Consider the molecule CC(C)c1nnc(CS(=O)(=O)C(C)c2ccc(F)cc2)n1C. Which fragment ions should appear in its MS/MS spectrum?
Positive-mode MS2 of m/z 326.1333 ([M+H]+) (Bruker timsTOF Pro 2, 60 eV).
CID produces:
strong (>30%): 111.0793 124.0871 138.1029
medium (5-30%): 85.0765 103.0544 123.0609 140.1186
weak (<5%): 77.0388 97.0635 98.0704 99.0915
Ion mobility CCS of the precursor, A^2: 174.4
